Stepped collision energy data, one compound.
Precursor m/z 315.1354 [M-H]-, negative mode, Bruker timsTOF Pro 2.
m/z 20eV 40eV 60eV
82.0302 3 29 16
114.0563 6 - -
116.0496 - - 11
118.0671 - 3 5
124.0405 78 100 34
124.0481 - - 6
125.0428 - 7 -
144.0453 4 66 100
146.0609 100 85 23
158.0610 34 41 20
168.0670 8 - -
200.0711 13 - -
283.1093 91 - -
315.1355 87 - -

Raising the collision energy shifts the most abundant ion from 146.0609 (C9H8NO-) to 144.0453 (C9H6NO-).
Main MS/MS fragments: 283.1093 C16H15N2O3-, 200.0711 C12H10NO2-, 146.0609 C9H8NO-, 144.0453 C9H6NO-, 124.0405 C6H6NO2-, 116.0496 C8H6N-, 82.0302 C4H4NO-. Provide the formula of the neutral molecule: C17H20N2O4. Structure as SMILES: C1c2ccccc2NC(=O)C1CCC(=O)NC1(C(=O)OC)CC1. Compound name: methyl 1-[3-(2-oxo-1,2,3,4-tetrahydroquinolin-3-yl)propanamido]cyclopropane-1-carboxylate.
